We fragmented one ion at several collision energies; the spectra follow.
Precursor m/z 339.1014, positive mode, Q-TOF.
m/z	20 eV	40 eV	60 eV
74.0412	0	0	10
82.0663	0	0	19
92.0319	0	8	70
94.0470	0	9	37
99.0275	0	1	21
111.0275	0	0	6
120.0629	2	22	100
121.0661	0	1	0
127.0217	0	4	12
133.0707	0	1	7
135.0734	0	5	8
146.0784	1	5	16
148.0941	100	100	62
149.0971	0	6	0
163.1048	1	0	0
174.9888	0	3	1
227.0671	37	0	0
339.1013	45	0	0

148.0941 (C7H12F2N+) rules the low-energy spectrum, and 120.0629 (C5H8F2N+) rules the high-energy one.
Question: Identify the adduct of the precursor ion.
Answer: [M+H]+
Question: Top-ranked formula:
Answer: C13H20F2N2O2S2
Question: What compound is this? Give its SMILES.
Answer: Cc1cc(S(=O)(=O)NC2CCN(CC(F)F)CC2)sc1C
